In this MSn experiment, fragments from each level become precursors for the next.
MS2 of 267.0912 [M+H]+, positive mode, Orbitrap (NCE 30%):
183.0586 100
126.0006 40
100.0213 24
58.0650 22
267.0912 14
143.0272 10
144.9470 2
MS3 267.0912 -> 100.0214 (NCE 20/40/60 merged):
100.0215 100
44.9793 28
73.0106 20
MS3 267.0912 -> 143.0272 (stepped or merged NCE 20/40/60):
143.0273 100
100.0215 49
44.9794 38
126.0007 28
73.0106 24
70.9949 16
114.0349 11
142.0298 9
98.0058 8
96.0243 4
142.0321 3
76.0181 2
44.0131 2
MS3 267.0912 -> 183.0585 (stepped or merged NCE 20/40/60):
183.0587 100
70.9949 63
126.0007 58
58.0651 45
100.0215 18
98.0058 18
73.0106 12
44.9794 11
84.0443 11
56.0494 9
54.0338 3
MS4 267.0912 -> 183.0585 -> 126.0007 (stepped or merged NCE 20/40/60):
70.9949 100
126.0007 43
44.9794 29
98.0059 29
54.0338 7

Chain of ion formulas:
C11H15N4O2S+ -(C7H9N3O2)-> C4H6NS+
C11H15N4O2S+ -(C6H8N2O)-> C5H7N2OS+
C11H15N4O2S+ -(C3H4N2O)-> C8H11N2OS+ -(C3H7N)-> C5H4NOS+
Formula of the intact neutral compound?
C11H14N4O2S
Tentative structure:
Cc1nc(C(C)(C)NC(=O)c2scnc2C)no1
